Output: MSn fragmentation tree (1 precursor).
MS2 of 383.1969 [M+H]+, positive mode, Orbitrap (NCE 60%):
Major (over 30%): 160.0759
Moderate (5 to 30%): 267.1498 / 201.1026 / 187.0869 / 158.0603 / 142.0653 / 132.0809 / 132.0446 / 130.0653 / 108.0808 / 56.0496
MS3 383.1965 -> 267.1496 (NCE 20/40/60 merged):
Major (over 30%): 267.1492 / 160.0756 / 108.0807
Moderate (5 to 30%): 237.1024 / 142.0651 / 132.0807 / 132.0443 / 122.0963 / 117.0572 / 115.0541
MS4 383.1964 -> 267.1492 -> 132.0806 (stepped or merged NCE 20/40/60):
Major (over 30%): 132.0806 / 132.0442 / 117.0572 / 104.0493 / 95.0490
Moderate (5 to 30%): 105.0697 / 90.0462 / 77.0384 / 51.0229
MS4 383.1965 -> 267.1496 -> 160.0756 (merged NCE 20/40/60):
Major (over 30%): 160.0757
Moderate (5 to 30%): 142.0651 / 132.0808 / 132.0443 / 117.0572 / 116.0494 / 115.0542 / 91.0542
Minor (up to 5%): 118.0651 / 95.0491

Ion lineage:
C22H27N2O4+ -(C5H8O3)-> C17H19N2O+ -(C8H9NO)-> C9H10N+
C22H27N2O4+ -(C5H8O3)-> C17H19N2O+ -(C7H9N)-> C10H10NO+
Q: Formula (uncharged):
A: C22H26N2O4
Q: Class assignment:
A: Indolizidines
Q: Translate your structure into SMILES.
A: C=CC1CN2CCC3(C(=O)Nc4ccccc43)C2CC1C(=COC)C(=O)OC
Q: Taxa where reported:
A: Uncaria rhynchophylla, Uncaria sinensis, Mitragyna speciosa, among others
